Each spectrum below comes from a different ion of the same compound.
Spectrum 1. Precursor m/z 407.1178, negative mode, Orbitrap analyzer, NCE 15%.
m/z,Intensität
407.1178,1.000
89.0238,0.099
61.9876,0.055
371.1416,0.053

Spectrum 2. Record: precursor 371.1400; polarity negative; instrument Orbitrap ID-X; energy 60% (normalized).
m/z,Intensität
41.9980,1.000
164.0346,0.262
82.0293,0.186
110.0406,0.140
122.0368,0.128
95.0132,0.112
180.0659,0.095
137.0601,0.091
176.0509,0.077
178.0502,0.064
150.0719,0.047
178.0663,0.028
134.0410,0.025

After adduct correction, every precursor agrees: 372.1484 from 407.1178 as [M+Cl]-, 372.1473 from 371.1400 as [M-H]-.
{"formula": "C20H21FN2O4", "fragments": "from the [M-H]- precursor, 164.0346 C8H6NO3-, 122.0368 C7H6O2-, 110.0406 C6H5FN-, 82.0293 C4H4NO-, 41.9980 CNO-", "smiles": "C1(=O)CC(CNC(=O)c2cc(OC)cc(OC)c2)CN1c1ccc(F)cc1"}
